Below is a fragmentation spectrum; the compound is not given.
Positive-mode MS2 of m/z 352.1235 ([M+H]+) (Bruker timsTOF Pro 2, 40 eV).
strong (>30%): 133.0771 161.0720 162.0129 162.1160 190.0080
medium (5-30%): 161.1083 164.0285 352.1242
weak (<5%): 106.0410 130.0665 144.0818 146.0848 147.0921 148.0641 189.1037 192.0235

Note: [M+H]+ assumed; M = 352.1235 - 1.0073 = 351.1162 Da.
There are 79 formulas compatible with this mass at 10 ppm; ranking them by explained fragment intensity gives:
C13H20F2N3O4P +0.8 ppm, 100%
C12H16F3N5O4 +2.2 ppm, 100%
C18H17N5OS +2.4 ppm, 100%
Fragment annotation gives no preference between C18H17N5OS and C12H16F3N5O4; C18H17N5OS is the formula (+2.4 ppm, RDBE 13).
What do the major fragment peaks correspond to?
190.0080 C8H4N3OS+, loss of C10H14N2
164.0285 C7H6N3S+, loss of C11H12N2O
162.1160 C10H14N2+, loss of C8H4N3OS
162.0129 C7H4N3S+, loss of C11H14N2O
161.1083 C10H13N2+, loss of C8H5N3OS
161.0720 C9H9N2O+, loss of C9H9N3S
133.0771 C8H9N2+, loss of C10H9N3OS
Substructure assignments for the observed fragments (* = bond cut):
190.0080 *C(=O)c1cnc(-c2ncccn2)s1
164.0285 *c1cnc(-c2ncccn2)s1
162.1160 *N1CCCN(C)c2ccccc21
162.0129 *c1cnc(-c2ncccn2)s1
Match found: C18H17N5OS / CN1CCCN(C(=O)c2cnc(-c3ncccn3)s2)c2ccccc21
